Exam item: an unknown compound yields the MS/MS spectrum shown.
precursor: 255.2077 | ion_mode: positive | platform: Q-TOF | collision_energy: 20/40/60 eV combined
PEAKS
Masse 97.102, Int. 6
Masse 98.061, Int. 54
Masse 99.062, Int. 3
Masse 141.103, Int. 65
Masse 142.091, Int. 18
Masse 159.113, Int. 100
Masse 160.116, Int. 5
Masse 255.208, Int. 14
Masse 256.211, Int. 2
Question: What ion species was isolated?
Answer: [M+H]+
Question: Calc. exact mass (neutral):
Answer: 254.1994
Question: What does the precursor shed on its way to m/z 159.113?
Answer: C7H12
Question: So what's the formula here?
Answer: C14H26N2O2
Question: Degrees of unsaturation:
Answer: 3
Question: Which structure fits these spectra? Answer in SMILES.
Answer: CC1CCCCC1OCCNC(=O)N1CCCC1
